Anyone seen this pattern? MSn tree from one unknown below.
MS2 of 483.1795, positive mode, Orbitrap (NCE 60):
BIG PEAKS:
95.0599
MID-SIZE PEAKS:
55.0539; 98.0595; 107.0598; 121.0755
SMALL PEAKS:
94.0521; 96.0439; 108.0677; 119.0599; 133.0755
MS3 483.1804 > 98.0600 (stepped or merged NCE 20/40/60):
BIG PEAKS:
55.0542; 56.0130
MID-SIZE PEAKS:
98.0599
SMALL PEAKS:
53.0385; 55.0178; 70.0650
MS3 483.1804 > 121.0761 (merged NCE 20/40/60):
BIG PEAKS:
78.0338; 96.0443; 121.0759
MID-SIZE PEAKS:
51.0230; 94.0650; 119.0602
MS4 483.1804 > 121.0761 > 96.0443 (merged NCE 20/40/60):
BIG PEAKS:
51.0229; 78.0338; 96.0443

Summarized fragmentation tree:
C23H27N6O4S+ -(C18H19N5O3S)-> C5H8NO+
C23H27N6O4S+ -(C16H18N4O4S)-> C7H9N2+
How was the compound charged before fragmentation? [M+H]+. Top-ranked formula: C23H26N6O4S. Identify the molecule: 1-{2-METHYL-5-[5-(PYRROLIDINE-1-CARBONYL)-1,2,4-OXADIAZOL-3-YL]BENZENESULFONYL}-4-(PYRIDIN-2-YL)PIPERAZINE. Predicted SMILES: Cc1ccc(-c2noc(C(=O)N3CCCC3)n2)cc1S(=O)(=O)N1CCN(c2ccccn2)CC1.
